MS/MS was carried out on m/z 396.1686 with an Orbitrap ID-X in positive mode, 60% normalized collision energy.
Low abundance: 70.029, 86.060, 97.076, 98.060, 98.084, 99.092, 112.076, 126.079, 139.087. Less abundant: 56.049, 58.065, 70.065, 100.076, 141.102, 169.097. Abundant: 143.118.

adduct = [M+H]+
fragments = 169.097 C8H13N2O2+, 143.118 C7H15N2O+, 141.102 C7H13N2O+, 70.065 C4H8N+, 58.065 C3H8N+
diagnostic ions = 100.076 = methylene-morpholinium
formula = C19H26ClN3O4
rdbe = 8
smiles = O=C(Nc1cc(Cl)ccc1OCC1CCCO1)N1CCN2CCOCC2C1
